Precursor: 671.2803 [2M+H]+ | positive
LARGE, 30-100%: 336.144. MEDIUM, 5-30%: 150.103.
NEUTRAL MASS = 335.1358
FORMULA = C16H16F3N5
PRECURSOR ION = C32H33F6N10+
FRAGMENTS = 336.144 C16H17F3N5+, 150.103 C8H12N3+
SMILES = N#Cc1cc(C(F)(F)F)ccc1NCc1nnc2n1CCCCC2
INSTRUMENT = Bruker timsTOF Pro 2
COLLISION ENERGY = 40 eV
CCS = 248.8
